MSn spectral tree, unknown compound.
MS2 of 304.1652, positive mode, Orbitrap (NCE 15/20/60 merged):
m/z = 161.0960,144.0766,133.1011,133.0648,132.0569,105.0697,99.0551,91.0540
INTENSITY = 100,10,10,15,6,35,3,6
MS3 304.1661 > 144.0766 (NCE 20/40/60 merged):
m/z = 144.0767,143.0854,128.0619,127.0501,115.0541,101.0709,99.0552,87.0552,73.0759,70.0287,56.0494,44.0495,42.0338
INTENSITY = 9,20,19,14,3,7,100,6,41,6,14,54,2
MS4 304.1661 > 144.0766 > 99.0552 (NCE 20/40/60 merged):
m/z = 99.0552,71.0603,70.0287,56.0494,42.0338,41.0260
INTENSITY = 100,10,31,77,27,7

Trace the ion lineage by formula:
C16H22N3O3+ -(C11H12O)-> C5H10N3O2+ -(CH3NO)-> C4H7N2O+
ADDUCT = [M+H]+
FORMULA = C16H21N3O3
SMILES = CCc1cccc2c1OCCC2NC(=O)N1CCNC(=O)C1
